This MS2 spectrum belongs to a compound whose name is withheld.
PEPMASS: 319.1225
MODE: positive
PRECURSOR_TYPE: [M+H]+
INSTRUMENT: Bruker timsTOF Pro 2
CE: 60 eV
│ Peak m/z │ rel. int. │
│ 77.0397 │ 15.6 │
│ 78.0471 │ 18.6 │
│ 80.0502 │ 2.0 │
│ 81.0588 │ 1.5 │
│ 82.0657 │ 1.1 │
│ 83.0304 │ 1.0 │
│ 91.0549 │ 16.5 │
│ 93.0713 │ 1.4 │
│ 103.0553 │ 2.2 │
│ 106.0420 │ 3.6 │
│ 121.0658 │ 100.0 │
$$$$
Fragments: 121.0658 C8H9O+; 91.0549 C7H7+; 78.0471 C6H6+
Formula: C15H18N4O2S
Rdbe: 9
Groups: amide; methoxy; tertiary amine; benzene ring
Smiles: COc1ccc(CN2CCC2C(=O)Nc2nnc(C)s2)cc1
